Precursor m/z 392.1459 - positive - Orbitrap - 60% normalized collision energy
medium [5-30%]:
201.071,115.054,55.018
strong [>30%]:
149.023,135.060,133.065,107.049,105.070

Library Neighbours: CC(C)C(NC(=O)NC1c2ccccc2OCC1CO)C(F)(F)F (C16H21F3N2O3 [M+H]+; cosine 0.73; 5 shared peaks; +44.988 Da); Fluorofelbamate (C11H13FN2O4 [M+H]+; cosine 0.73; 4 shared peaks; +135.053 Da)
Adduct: [M+H-H2O]+
Formula: C24H21F2NO3
Class: Organoheterocyclic compounds > Lactams > Beta lactams
Smiles: O=C1C(CCC(O)c2ccc(F)cc2)C(c2ccc(O)cc2)N1c1ccc(F)cc1
Name: Ezetimibe
